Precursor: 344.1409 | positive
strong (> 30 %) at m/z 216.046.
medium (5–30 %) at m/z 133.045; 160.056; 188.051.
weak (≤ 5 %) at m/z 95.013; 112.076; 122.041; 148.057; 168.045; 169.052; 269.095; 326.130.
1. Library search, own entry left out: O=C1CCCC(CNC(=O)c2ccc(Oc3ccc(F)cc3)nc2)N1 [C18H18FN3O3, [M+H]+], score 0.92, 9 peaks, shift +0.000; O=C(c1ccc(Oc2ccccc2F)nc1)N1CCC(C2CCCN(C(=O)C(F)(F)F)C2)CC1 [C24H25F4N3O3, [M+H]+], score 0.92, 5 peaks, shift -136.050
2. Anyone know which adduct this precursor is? [M+H]+
3. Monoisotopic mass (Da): 343.1332
4. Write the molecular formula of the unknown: C18H18FN3O3
5. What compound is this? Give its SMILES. O=C1CCCC(CNC(=O)c2ccc(Oc3ccccc3F)nc2)N1
6. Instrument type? Bruker timsTOF Pro 2
7. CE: 40 eV
8. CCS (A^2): 190.8
